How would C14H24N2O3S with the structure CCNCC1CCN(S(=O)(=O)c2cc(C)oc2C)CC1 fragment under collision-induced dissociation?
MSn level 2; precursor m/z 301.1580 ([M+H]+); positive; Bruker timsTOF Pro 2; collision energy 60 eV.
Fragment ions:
intense [>30%]: 98.097 [C6H12N+]; 111.045. moderate [5-30%]: 65.039 [C5H5+]; 67.054 [C5H7+]; 68.049 [C4H6N+]; 84.081 [C5H10N+]; 95.050 [C6H7O+]; 96.081 [C6H10N+]; 117.002 [C4H5O2S+]; 120.081; 159.012 [C6H7O3S+]. faint [<5%]: 70.066 [C4H8N+]; 79.055 [C6H7+]; 81.058 [C5H7N+]; 82.065 [C5H8N+].
